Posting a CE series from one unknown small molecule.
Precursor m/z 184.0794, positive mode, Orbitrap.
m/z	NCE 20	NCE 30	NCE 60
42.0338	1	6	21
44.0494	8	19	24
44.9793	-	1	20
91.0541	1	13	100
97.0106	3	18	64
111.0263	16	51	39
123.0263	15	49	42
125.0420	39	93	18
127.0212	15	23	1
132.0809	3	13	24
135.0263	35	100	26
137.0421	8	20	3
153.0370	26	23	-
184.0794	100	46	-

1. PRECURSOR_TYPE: [M+H]+
2. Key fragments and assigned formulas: 153.0370 C8H9OS+; 137.0421 C8H9S+; 135.0263 C8H7S+; 127.0212 C6H7OS+; 125.0420 C7H9S+; 123.0263 C7H7S+; 111.0263 C6H7S+; 97.0106 C5H5S+
3. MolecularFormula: C9H13NOS
4. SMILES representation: N(C)CC1OCCc2ccsc21
5. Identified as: Ulotaront
